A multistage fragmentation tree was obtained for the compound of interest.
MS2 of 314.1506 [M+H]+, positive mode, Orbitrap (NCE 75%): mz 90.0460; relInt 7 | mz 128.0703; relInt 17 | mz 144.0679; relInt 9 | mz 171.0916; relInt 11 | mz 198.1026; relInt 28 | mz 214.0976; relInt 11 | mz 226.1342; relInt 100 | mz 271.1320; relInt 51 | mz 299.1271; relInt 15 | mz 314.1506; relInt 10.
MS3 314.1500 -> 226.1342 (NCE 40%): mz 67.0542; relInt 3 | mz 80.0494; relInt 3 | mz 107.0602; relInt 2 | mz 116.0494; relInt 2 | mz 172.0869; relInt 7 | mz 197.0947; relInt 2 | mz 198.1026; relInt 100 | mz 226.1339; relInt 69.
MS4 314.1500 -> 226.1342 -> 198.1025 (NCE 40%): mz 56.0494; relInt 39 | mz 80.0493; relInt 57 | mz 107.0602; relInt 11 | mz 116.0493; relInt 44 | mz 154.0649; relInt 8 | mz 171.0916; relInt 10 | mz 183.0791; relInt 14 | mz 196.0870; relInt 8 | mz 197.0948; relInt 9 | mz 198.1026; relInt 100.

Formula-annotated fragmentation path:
C17H20N3O3+ -(C3H4O3)-> C14H16N3+ -(C2H4)-> C12H12N3+
{"formula": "C17H19N3O3", "smiles": "COc1ccc(-c2cc(N3CCCC(C(=O)O)C3)ncn2)cc1"}
